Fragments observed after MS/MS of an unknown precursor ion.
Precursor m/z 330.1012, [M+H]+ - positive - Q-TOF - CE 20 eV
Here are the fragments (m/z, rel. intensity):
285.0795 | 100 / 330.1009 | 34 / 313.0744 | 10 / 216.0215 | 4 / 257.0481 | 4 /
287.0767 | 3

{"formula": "C17H16ClN3O2", "smiles": "NC(=O)C1(NC(=O)c2cncc(-c3ccc(Cl)cc3)c2)CCC1"}
